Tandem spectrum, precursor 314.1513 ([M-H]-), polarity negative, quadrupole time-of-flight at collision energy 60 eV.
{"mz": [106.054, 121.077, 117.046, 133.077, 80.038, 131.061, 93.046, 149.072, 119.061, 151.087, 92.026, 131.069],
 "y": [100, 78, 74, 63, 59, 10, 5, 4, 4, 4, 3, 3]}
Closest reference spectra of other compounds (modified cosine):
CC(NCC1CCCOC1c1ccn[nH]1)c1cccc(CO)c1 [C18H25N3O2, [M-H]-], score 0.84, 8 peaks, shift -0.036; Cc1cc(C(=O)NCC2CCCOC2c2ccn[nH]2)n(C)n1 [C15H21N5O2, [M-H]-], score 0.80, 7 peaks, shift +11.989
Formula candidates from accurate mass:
C9H23ClFN7O2 (0.0 ppm), C17H21N3O3 (+0.9 ppm), C11H23F2N3O5 (-6.3 ppm), C17H21F4N (-7.7 ppm), C10H26N3O6P (+8.4 ppm); 34 CHNOPSFCl formulas within 10 ppm
Which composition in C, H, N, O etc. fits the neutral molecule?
C17H21N3O3
Give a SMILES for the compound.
c1ccc(CO)cc1CNC(=O)C1CCCOC1c1ncc[nH]1
Substance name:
(2R,3R)-N-{[3-(hydroxymethyl)phenyl]methyl}-2-(1H-imidazol-2-yl)oxane-3-carboxamide
